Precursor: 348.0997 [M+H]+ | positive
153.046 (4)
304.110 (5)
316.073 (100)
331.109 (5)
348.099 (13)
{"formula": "C16H14FN3O5", "neutral_losses": "CH4O (methanol) to 316.073; CO2 (carbon dioxide) to 304.110", "smiles": "C(C(=O)Nc1ccc(F)c(NC(=O)OC)c1)c1ccc([N+](=O)[O-])cc1", "name": "methyl N-{2-fluoro-5-[2-(4-nitrophenyl)acetamido]phenyl}carbamate", "instrument": "Bruker timsTOF Pro 2", "collision_energy": "20 eV", "ccs": "184.8"}
